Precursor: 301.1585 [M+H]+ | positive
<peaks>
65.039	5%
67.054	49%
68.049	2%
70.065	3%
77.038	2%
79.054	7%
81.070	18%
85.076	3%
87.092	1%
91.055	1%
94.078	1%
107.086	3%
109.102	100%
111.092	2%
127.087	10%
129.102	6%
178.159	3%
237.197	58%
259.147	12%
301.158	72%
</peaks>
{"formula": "C14H24N2O3S", "precursor_ion": "C14H25N2O3S+", "neutral_losses": "C2H2O (ketene) to 259.147", "rdbe": "4", "smiles": "CC(=O)NC1CCN(S(=O)(=O)CC23CCC(CC2)C3)C1", "name": "N-[1-({bicyclo[2.2.1]heptan-1-yl}methanesulfonyl)pyrrolidin-3-yl]acetamide", "instrument": "Bruker timsTOF Pro 2", "collision_energy": "20/40/60 eV combined", "ccs": "170.0"}
